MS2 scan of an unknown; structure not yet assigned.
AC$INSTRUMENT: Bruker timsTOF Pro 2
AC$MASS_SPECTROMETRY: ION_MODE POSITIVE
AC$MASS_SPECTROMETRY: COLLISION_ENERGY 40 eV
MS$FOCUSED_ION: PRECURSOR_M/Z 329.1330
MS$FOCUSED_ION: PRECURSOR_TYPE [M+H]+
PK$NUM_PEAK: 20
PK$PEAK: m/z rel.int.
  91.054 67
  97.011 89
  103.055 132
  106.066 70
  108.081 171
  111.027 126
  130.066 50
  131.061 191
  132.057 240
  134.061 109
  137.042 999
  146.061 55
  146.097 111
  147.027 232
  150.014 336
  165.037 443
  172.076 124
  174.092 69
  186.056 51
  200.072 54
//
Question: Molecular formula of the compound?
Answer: C18H20N2O2S
Question: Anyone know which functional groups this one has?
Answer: amide, benzene ring, thiophene
Question: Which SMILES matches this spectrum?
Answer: CNC(=O)c1cccc(NC(=O)C2CC2c2ccc(C)s2)c1C
